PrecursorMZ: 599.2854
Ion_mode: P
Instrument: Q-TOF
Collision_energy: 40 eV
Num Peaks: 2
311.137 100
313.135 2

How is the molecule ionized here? [2M+Na]+
Anyone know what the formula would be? C16H20N2O3
